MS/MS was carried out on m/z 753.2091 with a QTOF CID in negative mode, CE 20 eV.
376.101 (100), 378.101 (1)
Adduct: [2M-H]-
Formula: C22H19NO3S
